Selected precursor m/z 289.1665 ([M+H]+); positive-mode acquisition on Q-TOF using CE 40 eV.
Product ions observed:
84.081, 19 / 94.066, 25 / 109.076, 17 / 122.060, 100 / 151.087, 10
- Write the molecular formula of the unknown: C15H20N4O2
- Functional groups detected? phenol, secondary amine, pyridine
- Which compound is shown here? 6-methyl-2-({[1-(5-methyl-1,2,4-oxadiazol-3-yl)cyclopentyl]amino}methyl)pyridin-3-ol
- In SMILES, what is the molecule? Cc1ccc(O)c(CNC2(c3noc(C)n3)CCCC2)n1
